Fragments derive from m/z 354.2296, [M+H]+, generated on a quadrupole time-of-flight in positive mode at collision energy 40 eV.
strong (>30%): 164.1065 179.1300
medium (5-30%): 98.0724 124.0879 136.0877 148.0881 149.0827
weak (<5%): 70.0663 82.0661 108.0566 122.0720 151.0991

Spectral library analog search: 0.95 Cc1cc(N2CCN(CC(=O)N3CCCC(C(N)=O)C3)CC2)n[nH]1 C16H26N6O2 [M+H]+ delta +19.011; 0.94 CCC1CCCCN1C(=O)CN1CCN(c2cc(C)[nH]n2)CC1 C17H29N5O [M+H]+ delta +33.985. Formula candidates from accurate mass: C17H28FN5O2 (-1.1 ppm), C20H27N5O (+2.2 ppm), C16H35NO5S (-3.6 ppm); 22 CHNOPSFCl formulas within 10 ppm. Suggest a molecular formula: C20H27N5O. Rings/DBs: 10. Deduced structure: N1(c2cc(C)[nH]n2)CCN(CC(=O)N(Cc2ccccc2)C2CC2)CC1. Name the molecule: N-benzyl-N-cyclopropyl-2-[4-(5-methyl-1H-pyrazol-3-yl)piperazin-1-yl]acetamide.
